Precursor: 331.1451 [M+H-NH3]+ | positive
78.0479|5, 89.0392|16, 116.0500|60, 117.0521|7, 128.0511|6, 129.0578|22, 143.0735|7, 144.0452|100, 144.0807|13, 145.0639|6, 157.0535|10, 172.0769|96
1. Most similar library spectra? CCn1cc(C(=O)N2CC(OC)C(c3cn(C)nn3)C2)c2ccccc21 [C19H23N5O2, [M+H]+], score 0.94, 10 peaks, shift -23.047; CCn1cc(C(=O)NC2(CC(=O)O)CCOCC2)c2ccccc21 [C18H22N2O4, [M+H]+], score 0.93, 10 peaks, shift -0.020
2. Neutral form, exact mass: 347.1634
3. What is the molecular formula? C21H21N3O2
4. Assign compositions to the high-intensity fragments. 172.0769 C11H10NO+; 144.0452 C9H6NO+; 129.0578 C9H7N+; 116.0500 C8H6N+; 89.0392 C7H5+
5. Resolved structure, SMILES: CCn1cc(C(=O)N2Cc3ccccc3CC2C(N)=O)c2ccccc21
6. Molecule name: 2-(1-ethyl-1H-indole-3-carbonyl)-1,2,3,4-tetrahydroisoquinoline-3-carboxamide
7. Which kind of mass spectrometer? Bruker timsTOF Pro 2
8. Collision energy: 60 eV
